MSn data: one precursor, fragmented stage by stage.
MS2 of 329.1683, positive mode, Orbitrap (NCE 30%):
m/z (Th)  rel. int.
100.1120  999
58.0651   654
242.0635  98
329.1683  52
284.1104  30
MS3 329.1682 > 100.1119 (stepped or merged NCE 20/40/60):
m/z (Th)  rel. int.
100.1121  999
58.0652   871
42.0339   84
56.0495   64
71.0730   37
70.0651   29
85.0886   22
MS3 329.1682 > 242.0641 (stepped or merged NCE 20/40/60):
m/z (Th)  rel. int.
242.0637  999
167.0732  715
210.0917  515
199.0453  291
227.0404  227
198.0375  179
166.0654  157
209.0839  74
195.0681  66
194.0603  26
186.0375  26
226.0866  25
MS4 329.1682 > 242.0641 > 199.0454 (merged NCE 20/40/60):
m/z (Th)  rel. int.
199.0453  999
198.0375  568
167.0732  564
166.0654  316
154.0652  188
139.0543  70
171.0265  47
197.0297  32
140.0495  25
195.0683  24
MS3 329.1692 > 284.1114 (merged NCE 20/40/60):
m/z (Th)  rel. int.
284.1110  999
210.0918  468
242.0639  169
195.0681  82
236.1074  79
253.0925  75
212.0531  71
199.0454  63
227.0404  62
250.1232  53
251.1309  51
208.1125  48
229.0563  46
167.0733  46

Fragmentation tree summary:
C19H25N2OS+ -(C13H11NOS)-> C6H14N+
C19H25N2OS+ -(C5H13N)-> C14H12NOS+ -(C2H3O)-> C12H9NS+
C19H25N2OS+ -(C2H7N)-> C17H18NOS+
Q: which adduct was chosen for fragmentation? [M+H]+. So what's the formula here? C19H24N2OS. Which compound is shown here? Levomepromazine. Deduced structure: COc1ccc2c(c1)N(CC(C)CN(C)C)c1ccccc1S2.
